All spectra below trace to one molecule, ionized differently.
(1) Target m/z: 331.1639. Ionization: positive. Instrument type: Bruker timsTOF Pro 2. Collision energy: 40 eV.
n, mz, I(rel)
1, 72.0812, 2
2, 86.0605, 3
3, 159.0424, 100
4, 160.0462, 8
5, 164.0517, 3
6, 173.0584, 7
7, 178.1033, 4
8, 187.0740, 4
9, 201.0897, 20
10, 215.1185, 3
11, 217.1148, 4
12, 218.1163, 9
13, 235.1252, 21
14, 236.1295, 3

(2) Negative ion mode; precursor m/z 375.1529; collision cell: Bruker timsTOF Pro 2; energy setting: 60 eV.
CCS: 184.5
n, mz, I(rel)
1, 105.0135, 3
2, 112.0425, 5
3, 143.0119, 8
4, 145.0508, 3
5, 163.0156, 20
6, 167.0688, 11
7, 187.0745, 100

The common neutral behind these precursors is 330.1566 from 331.1639 as [M+H]+, 330.1547 from 375.1529 as [M+HCOO]-.
Formula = C16H21F3N2O2
Fragments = from the [M+HCOO]- precursor, 187.0745 C10H10F3-, 143.0119 C7H2F3-
Smiles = c1c(C(F)(F)F)cccc1C(C)(C)CNC(=O)CNC(=O)CC
